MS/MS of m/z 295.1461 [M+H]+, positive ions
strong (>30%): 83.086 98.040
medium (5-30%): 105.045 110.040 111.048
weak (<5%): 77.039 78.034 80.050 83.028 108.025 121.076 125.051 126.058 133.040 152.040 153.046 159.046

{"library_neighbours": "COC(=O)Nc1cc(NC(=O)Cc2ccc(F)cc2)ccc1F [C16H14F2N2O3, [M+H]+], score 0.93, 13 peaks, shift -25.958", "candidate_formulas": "C15H19FN2O3 (+2.9 ppm), C12H24Cl2N4 (+3.5 ppm), C9H20FN6O2P (+6.4 ppm); 26 CHNOPSFCl formulas within 10 ppm", "formula": "C15H19FN2O3", "smiles": "COC(=O)Nc1cc(NC(=O)C2(C)CCCC2)ccc1F", "instrument": "Bruker timsTOF Pro 2", "collision_energy": "60 eV", "ccs": "170.0"}
